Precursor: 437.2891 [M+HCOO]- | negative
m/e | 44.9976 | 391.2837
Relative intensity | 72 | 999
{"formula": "C24H40O4", "class": "Lipids and lipid-like molecules > Steroids and steroid derivatives > Bile acids, alcohols and derivatives", "np_class": "Terpenoids > Steroids", "smiles": "CC(CCC(=O)O)C1CCC2C3CC(O)C4CC(O)CCC4(C)C3CCC12C", "name": "Hyodeoxycholic acid", "instrument": "Orbitrap ID-X", "collision_energy": "20% (normalized)"}
